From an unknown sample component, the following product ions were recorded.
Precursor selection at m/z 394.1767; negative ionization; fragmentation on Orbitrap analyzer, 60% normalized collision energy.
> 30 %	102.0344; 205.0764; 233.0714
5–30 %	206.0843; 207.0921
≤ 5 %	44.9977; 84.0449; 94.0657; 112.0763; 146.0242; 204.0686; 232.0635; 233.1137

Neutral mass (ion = [M+HCOO]-): 394.1767 - 44.9982 = 349.1785 Da.
5 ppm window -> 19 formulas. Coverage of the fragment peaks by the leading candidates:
C13H27N5O4S +0.3 ppm, 86%
C11H21F2N9O2 -0.4 ppm, 92%
C13H24F5N3O2 -1.1 ppm, 83%
C21H23N3O2 -1.5 ppm, 99%
C21H23N3O2 explains the most fragment signal, so it is taken as the formula (-1.5 ppm, 12 rings plus double bonds).
Proposed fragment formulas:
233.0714 C15H9N2O-, loss of C7H15NO3
207.0921 C14H11N2-, loss of C8H13NO4
206.0843 C14H10N2-, loss of C8H14NO4
205.0764 C14H9N2-, loss of C8H15NO4
112.0763 C6H10NO-, loss of C16H14N2O3
Each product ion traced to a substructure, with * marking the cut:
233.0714 *C(=O)Nc1c(-c2ccccc2)[nH]c2ccccc12
207.0921 *Nc1c(-c2ccccc2)[nH]c2ccccc12
206.0843 *Nc1c(-c2ccccc2)[nH]c2ccccc12
205.0764 *Nc1c(-c2ccccc2)[nH]c2ccccc12
So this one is rac-(2R,5S)-5-hydroxy-2-methyl-N-(2-phenyl-1H-indol-3-yl)piperidine-1-carboxamide, C21H23N3O2, with SMILES c1ccc2[nH]c(-c3ccccc3)c(NC(=O)N3CC(O)CCC3C)c2c1.
